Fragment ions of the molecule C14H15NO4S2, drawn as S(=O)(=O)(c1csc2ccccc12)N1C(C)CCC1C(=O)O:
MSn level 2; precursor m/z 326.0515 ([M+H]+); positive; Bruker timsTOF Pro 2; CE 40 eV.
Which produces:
**dominant** 133.0111, 149.0059, 196.9730
**intermediate** 84.0809, 89.0389, 121.0108
CCS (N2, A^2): 162.4
